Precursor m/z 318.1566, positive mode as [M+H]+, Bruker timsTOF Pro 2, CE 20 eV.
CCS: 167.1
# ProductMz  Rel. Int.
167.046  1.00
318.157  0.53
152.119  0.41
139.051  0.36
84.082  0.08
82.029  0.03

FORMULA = C15H19N5O3
DIAGNOSTIC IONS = 84.082 = tetrahydropyridinium (piperidine type)
GROUPS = amide; piperidine; pyrazole; pyrimidine
SMILES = C1CC(n2cccn2)CN(C(=O)Cn2ccc(=O)n(C)c2=O)C1
NAME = 3-methyl-1-{2-oxo-2-[3-(1H-pyrazol-1-yl)piperidin-1-yl]ethyl}-1,2,3,4-tetrahydropyrimidine-2,4-dione
